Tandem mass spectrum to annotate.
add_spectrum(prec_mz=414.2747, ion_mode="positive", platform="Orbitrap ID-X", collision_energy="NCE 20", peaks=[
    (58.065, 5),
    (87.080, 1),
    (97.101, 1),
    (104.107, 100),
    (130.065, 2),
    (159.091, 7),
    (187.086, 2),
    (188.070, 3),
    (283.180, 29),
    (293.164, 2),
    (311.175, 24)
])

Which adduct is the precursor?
[M+H]+
Molecular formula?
C24H35N3O3
Any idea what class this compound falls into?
Organic acids and derivatives > Carboxylic acids and derivatives > Amino acids, peptides, and analogues
Structure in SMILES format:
N(C(=O)C1CCC(C)CC1)C(Cc1c[nH]c2ccccc12)C(=O)NCCCOCC
Exam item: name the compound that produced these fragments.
N-(3-ETHOXYPROPYL)-3-(1H-INDOL-3-YL)-2-[(4-METHYLCYCLOHEXYL)FORMAMIDO]PROPANAMIDE
